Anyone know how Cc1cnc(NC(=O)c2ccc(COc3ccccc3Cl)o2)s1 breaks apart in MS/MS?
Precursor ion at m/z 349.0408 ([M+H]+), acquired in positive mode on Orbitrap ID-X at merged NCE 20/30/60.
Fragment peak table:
222.0457 100 C10H10N2O2S+
108.0205 28
349.0406 23 C16H14ClN2O3S+
221.0379 18 C10H9N2O2S+
80.0256 14
52.0308 12 C4H4+
114.0246 10 C4H6N2S+
204.0353 8 C10H8N2OS+
81.0334 7 C5H5O+
193.0429 5 C9H9N2OS+
141.0117 5 C5H5N2OS+
42.0101 2
165.0482 2 C8H9N2S+
82.0412 2 C5H6O+
